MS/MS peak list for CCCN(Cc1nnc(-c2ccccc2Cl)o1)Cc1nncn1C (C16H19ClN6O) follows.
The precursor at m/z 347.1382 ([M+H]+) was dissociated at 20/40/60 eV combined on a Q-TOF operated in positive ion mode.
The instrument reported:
Intense [30-100%]:
138.996 / 264.091
Moderate [5-30%]:
84.082 / 96.057 / 137.016 / 167.130 / 193.018 / 222.044 / 347.139
Faint [0-5%]:
101.039 / 102.047 / 111.000
CCS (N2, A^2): 184.5
